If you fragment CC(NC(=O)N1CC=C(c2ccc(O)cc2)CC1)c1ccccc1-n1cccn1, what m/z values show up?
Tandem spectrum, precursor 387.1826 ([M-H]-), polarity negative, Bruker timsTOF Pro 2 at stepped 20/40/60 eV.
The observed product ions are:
{"peakList": [[387.1830,0.06],[174.0921,0.04],[145.0659,1.00],[130.0433,0.07],[117.0346,0.06]]}
